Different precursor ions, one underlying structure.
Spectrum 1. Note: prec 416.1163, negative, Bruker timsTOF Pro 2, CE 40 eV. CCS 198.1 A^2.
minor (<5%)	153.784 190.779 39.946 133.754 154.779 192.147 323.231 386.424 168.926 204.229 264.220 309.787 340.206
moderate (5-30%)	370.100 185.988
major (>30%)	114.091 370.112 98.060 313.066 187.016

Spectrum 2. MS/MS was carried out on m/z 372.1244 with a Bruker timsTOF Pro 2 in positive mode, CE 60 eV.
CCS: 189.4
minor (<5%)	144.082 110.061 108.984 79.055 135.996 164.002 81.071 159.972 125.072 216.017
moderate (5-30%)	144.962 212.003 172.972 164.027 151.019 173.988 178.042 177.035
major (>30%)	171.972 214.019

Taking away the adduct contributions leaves 371.1181 from 416.1163 as [M+HCOO]-, 371.1171 from 372.1244 as [M+H]+.
1. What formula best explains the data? C17H23Cl2N3O2
2. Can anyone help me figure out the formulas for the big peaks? from the [M+H]+ precursor, 214.019 C10H10Cl2N+, 212.003 C10H8Cl2N+, 171.972 C7H4Cl2N+, 164.027 C9H7ClN+, 144.962 C6H3Cl2+
3. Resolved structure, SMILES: CC(C)(O)C1CN(C(=O)NC2CCN(c3ccc(Cl)cc3Cl)C2)C1
